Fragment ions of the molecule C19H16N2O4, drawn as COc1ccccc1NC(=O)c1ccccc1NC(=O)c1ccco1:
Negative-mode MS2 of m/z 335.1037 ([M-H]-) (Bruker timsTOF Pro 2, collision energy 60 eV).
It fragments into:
m/z: 107.038,118.030,134.025,208.064
Abundance: 100,7,14,7
ion: C6H5NO-,C7H4NO-,C7H4NO2-,-
CCS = 175.9
